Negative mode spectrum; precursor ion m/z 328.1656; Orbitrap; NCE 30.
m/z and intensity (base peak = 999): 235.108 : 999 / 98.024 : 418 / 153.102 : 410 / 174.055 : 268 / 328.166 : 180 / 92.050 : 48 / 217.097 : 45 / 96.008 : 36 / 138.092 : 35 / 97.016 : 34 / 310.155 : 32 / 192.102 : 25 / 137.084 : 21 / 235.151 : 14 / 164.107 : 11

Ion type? [M-H]-
Identify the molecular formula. C18H23N3O3
Assign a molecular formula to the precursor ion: C18H22N3O3-
Annotate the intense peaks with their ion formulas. 235.108 C12H15N2O3-, 153.102 C8H13N2O-, 98.024 C4H4NO2-
SMILES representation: c1cccc(NC(=O)CCC(=O)NN=C2CC(=O)CC(C)(C)C2)c1
